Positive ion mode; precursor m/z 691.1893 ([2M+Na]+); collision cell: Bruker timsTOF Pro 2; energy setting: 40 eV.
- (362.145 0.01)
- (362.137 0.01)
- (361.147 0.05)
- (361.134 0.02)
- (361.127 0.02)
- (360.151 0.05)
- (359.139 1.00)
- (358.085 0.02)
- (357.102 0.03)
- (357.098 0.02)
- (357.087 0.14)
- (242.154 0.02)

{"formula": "C16H18N2O4S"}
